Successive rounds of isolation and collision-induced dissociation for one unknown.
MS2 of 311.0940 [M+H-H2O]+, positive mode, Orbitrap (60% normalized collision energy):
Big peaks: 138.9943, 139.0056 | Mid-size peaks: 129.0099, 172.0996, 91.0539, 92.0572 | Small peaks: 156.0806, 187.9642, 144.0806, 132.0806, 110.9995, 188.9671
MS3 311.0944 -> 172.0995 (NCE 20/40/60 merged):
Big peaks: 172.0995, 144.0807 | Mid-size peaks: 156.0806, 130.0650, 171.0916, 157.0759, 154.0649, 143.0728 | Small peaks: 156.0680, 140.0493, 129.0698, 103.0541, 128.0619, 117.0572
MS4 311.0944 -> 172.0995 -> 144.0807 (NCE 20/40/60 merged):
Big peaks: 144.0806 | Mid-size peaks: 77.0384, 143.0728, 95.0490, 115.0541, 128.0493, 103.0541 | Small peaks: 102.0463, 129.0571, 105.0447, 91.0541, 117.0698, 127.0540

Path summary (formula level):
C18H16ClN2O+ -(C7H4ClO)-> C11H12N2+ -(CH2N)-> C10H10N+
Question: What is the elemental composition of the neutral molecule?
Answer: C18H17ClN2O2
Question: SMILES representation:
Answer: c1(Cl)cccc(C(=O)NCC(O)c2cn(C)c3ccccc23)c1
